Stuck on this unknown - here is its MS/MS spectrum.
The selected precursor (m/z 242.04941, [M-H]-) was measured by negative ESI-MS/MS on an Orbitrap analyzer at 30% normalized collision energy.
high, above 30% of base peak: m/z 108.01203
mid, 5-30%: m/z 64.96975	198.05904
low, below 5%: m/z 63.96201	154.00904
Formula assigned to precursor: C10H12NO4S-. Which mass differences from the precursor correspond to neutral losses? CO2 (carbon dioxide) to 198.05904. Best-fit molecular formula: C10H13NO4S. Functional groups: carboxylic acid, sulfonamide, benzene ring. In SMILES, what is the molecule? Cc1ccc(S(=O)(=O)N(C)C)cc1C(=O)O.
